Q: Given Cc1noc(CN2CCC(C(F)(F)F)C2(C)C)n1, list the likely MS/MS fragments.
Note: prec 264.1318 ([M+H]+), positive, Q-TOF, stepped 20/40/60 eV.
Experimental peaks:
s, >30%: [180.0999 [C8H13F3N+]]
m, 5-30%: [109.0457, 111.0609 [C7H8F+], 140.0874 [C8H11FN+], 160.0936 [C8H12F2N+]]
w, <5%: [91.0548, 93.0707, 120.0813]
CCS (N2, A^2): 153.0
